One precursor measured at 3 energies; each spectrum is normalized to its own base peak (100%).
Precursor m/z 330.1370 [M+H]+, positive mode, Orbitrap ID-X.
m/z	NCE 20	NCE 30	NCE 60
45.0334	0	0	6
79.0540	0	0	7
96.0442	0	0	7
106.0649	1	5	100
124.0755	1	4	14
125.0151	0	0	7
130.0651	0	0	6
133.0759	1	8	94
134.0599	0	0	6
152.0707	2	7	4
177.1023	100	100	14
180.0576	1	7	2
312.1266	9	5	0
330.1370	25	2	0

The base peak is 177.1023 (C10H13N2O+) when the collision energy is low and 106.0649 (C7H8N+) when it is high.
Fragments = 177.1023 C10H13N2O+; 133.0759 C8H9N2+; 106.0649 C7H8N+
Formula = C18H20ClN3O
Smiles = CCc1cccnc1C(=O)N1CCNCC1c1cccc(Cl)c1
